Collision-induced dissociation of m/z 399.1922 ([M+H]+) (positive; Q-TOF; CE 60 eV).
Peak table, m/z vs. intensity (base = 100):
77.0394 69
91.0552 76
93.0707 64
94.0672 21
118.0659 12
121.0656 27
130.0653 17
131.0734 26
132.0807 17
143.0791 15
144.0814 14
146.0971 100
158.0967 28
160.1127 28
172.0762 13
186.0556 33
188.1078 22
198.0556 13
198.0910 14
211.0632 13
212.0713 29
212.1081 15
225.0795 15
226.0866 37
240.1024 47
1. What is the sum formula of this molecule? C22H26N2O5
2. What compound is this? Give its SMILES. CCC1(c2ccc(NC(=O)C3(C(=O)O)CC4(CCC4)C3)cc2)CCC(=O)NC1=O
